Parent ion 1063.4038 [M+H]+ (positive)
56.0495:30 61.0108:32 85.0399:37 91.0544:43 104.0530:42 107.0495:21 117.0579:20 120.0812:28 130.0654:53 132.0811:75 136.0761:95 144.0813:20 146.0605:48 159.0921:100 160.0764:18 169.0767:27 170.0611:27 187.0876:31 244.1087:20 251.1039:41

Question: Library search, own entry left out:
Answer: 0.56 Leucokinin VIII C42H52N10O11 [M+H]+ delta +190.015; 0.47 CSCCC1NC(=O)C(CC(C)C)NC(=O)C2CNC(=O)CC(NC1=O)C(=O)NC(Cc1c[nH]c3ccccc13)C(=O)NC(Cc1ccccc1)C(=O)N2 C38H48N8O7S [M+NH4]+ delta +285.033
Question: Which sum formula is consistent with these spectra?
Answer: C49H62N10O13S2
Question: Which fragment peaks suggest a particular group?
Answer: 159.0921 = tryptophan immonium; 136.0761 = tyrosine immonium; 130.0654 = indolylmethyl (quinolinium); 120.0812 = phenylalanine immonium
Question: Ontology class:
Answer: Amino acids, peptides, and analogues
Question: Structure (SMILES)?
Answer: CSCCC(NC(=O)C(Cc1ccc(O)cc1)NC(=O)C(N)CC(=O)O)C(=O)NCC(=O)NC(Cc1c[nH]c2ccccc12)C(=O)NC(CCSC)C(=O)NC(CC(=O)O)C(=O)NC(Cc1ccccc1)C(N)=O
Question: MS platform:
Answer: Orbitrap ID-X
Question: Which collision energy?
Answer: NCE 15/20/30/60 merged
